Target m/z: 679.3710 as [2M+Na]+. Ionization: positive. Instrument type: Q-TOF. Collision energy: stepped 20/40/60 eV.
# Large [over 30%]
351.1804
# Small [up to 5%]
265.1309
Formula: C18H24N4O2
Rdbe: 9
Smiles: COCc1n[nH]c(C2CCCCN2C(=O)c2cc(C)ccc2C)n1
